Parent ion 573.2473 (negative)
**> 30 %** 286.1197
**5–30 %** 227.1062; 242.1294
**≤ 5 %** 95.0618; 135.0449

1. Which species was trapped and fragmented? [2M-H]-
2. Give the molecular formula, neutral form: C15H17N3O3
3. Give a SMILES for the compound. Cc1cc(C(=O)NCCc2ccc(C(=O)O)cc2)n(C)n1
4. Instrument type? Bruker timsTOF Pro 2
5. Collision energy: stepped 20/40/60 eV
6. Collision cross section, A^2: 236.9
